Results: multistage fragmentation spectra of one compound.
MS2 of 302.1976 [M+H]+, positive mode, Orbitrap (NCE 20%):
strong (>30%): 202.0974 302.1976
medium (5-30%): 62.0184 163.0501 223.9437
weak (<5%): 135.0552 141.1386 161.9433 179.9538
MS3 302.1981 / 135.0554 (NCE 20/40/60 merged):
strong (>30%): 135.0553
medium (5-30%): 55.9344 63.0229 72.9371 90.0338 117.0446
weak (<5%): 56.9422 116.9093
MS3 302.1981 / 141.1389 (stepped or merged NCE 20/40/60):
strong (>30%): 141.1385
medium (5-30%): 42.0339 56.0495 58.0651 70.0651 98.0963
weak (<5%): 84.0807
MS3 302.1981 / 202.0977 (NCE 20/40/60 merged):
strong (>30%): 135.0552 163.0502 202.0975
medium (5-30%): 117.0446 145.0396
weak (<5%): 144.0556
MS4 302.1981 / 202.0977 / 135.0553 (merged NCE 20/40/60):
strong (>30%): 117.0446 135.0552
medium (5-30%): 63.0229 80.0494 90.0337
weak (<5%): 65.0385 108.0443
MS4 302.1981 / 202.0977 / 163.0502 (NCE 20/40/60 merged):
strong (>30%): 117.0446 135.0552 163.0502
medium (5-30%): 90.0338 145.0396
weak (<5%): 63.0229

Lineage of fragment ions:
C16H24N5O+, minus C8H7N3O gives C8H17N2+
C16H24N5O+, minus C5H12N2 gives C11H12N3O+
1. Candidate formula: C16H23N5O
2. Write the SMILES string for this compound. CC(CNC(=O)c1ccc2cc[nH]c2n1)N1CCN(C)CC1
